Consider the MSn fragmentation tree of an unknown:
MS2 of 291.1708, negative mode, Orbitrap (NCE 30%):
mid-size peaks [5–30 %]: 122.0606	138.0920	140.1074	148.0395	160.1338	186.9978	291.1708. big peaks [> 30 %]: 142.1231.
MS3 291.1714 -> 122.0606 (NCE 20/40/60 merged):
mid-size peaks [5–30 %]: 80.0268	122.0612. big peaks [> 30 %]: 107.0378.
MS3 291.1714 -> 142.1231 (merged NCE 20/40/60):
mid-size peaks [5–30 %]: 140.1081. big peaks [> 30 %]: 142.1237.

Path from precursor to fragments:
C16H23N2O3- -(C9H15NO2)-> C7H8NO-
C16H23N2O3- -(C8H7NO2)-> C8H16NO-
Fragmented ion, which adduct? [M-H]-. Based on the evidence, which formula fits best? C16H24N2O3. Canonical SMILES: CCC1(CO)CCN(C(=O)Nc2cccc(OC)c2)CC1.
